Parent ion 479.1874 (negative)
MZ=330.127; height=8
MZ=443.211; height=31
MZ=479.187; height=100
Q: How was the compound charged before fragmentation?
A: [M+Cl]-
Q: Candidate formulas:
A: C16H35ClFN6O3P (-0.2 ppm), C13H30F2N10O3S (-2.5 ppm), C19H28N10OS (+2.6 ppm), C23H32N4O3S (-3.4 ppm); 68 CHNOPSFCl formulas within 5 ppm
Q: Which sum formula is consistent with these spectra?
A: C23H32N4O3S
Q: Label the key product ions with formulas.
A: 443.211 C23H31N4O3S-
Q: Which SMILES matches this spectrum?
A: Cc1ncsc1-c1ccc(C(C)NC(=O)C2CC(O)CN2C(=O)C(N)C(C)(C)C)cc1
Q: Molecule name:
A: E3 ligase Ligand 1A
Q: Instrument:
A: Orbitrap ID-X, MSn scans merged into one pseudo-MS2
Q: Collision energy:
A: merged NCE 15/20/40/60
